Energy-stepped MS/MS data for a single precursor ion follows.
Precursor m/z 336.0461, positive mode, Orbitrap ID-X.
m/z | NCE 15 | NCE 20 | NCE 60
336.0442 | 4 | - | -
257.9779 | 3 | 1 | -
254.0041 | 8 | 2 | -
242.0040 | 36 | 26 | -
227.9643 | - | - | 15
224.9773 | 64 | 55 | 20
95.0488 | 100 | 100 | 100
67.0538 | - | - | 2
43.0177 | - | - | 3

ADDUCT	[M+H]+
FRAGMENTS	242.0040 C10H9ClNO2S+; 224.9773 C10H6ClO2S+; 95.0488 C6H7O+
FORMULA	C16H14ClNO3S
SMILES	COc1c(C(=O)NCc2ccc(C)o2)sc2ccc(Cl)cc12
